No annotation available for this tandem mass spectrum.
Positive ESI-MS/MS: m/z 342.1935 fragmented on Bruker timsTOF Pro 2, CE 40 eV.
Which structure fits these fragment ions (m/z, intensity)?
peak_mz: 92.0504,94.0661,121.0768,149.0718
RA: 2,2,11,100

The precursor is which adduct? [M+H]+
Neutral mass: 341.1852
Molecular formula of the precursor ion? C18H24N5O2+
Identify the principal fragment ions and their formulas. 149.0718 C8H9N2O+, 121.0768 C7H9N2+
Can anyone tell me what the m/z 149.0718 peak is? C8H9N2O+
Seeing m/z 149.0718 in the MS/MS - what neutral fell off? C10H15N3O
State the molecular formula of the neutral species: C18H23N5O2
Sum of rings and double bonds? 10
Which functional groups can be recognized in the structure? amide; pyridine; pyrrolidine
2D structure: Cc1nnc(C23CCCC2CN(C(=O)c2cnccc2N(C)C)C3)o1
